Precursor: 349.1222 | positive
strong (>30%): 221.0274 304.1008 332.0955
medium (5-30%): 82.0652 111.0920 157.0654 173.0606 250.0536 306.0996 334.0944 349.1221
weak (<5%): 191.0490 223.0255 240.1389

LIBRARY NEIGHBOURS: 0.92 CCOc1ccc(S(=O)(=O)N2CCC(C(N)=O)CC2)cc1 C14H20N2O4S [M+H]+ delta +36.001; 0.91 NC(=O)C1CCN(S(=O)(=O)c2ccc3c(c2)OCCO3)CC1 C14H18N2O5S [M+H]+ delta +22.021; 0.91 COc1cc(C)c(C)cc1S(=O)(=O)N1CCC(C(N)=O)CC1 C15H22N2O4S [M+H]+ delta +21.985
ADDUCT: [M+H]+
NEUTRAL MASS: 348.1144
FORMULA: C17H20N2O4S
FRAGMENTS: 332.0955 C17H18NO4S+; 304.1008 C16H18NO3S+; 250.0536 C12H12NO3S+; 221.0274 C11H9O3S+; 157.0654 C11H9O+; 111.0920 C6H11N2+; 82.0652 C5H8N+
RDBE: 9
SMILES: COc1ccc2cc(S(=O)(=O)N3CCC(C(N)=O)CC3)ccc2c1
NAME: 1-[(6-methoxynaphthalen-2-yl)sulfonyl]piperidine-4-carboxamide
INSTRUMENT: Bruker timsTOF Pro 2
COLLISION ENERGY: 20 eV
CCS: 179.5
